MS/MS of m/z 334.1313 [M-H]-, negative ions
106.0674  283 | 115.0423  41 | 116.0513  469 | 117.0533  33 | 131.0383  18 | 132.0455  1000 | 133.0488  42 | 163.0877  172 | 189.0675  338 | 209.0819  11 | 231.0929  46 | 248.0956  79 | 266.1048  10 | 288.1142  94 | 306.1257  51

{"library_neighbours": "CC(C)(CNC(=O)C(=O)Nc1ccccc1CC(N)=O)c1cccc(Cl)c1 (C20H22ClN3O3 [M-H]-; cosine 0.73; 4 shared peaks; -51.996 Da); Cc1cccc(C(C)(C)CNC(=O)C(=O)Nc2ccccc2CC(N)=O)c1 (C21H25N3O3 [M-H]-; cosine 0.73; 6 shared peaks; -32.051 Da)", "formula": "C18H17N5O2", "precursor_ion": "C18H16N5O2-", "fragments": "189.0675 C10H9N2O2-; 132.0455 C8H6NO-; 116.0513 C8H6N-", "groups": "amide, benzene ring", "smiles": "CNC(=O)c1ccc(NC(=O)c2cccc(-n3ccnn3)c2)c(C)c1", "instrument": "Bruker timsTOF Pro 2", "collision_energy": "40 eV", "ccs": "187.9"}
